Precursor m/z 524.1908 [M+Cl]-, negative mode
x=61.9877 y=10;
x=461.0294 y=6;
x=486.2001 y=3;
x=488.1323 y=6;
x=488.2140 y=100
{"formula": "C26H30F3N3O3", "fragments": "488.2140 C26H29F3N3O3-", "smiles": "n1c(Nc2ccc(OC(F)(F)F)cc2)n(C2CC(C)CC(C)(C)C2)c2ccc(CCC(=O)O)cc12", "instrument": "Orbitrap ID-X", "collision_energy": "NCE 20%"}
